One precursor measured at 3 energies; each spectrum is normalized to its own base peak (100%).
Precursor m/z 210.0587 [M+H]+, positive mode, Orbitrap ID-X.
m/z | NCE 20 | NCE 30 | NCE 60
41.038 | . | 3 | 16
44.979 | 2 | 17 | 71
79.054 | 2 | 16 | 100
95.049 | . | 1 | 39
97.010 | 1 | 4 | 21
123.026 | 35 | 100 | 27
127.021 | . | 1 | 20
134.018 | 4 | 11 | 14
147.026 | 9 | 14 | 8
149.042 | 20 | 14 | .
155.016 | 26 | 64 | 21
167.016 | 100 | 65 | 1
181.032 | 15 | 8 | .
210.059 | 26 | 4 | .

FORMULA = C10H11NO2S
SMILES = OC(=O)c1cc2c(s1)CN(C1CC1)C2
NAME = 5-cyclopropyl-5,6-dihydro-4H-thieno[2,3-c]pyrrole-2-carboxylic acid
